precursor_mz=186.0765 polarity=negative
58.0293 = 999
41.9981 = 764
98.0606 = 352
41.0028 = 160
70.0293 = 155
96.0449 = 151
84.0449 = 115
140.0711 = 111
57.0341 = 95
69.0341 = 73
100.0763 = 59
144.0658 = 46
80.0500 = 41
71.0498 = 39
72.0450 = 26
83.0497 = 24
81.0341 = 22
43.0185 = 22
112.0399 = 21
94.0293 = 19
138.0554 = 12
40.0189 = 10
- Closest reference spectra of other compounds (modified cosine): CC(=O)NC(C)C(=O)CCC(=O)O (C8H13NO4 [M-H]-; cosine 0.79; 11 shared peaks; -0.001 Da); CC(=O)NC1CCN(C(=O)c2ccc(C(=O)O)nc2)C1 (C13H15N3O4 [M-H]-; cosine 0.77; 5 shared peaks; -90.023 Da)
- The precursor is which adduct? [M-H]-
- Possible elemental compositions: C9H14FNS (+3.6 ppm), C8H13NO4 (-3.6 ppm)
- Molecular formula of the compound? C8H13NO4
- Write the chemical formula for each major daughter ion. 98.0606 C5H8NO-, 70.0293 C3H4NO-, 58.0293 C2H4NO-, 41.9981 CNO-, 41.0028 C2HO-
- Name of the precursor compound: 1-acetyl-3-hydroxypiperidine-3-carboxylic acid
- Identify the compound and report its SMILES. CC(=O)N1CCCC(O)(C(=O)O)C1
- MS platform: Orbitrap ID-X
- Collision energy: 60% (normalized)
